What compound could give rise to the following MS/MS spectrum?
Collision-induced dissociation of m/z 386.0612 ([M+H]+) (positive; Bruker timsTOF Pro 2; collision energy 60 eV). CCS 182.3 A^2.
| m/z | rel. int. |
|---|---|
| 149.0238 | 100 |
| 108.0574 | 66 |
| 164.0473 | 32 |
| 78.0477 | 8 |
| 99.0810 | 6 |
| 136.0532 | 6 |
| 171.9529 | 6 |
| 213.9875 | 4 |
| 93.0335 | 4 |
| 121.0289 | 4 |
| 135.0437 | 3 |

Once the [M+H]+ adduct is accounted for, M = 386.0612 - 1.0073 = 385.0539 Da.
The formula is C16H20BrNO5 (+3.7 ppm, RDBE 7).
Product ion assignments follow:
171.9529 C6H5BrO+, loss of C10H16NO4
136.0532 C8H8O2+, loss of C8H13BrNO3
108.0574 C7H8O+, loss of C9H13BrNO4
99.0810 C6H11O+, loss of C10H10BrNO4
78.0477 C6H6+, loss of C10H15BrNO5
Likely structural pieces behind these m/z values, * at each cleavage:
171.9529 *Oc1ccc(*)cc1Br
108.0574 *c1ccc(OC)c(*)c1
99.0810 *C1OC(C)CC1C
Confirmed: COc1ccc(C(NC(=O)C2OC(C)CC2C)C(=O)O)cc1Br (C16H20BrNO5).
WARNING: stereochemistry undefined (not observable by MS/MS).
